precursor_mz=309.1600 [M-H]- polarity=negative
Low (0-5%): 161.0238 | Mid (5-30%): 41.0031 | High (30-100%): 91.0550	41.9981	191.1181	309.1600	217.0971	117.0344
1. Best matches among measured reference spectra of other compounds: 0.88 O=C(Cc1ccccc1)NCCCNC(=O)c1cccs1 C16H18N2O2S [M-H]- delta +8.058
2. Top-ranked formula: C19H22N2O2
3. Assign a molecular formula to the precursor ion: C19H21N2O2-
4. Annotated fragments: 217.0971 C12H13N2O2-, 191.1181 C11H15N2O-, 117.0344 C8H5O-, 91.0550 C7H7-, 41.9981 CNO-, 41.0031 C2HO-
5. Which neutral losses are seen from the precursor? C7H8 (toluene) to 217.0971
6. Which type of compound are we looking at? Benzenoids / Benzene and substituted derivatives
7. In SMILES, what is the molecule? O=C(Cc1ccccc1)NCCCNC(=O)Cc1ccccc1
8. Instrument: Orbitrap ID-X, MSn scans merged into one pseudo-MS2
9. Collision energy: NCE 20/30/40/60 merged
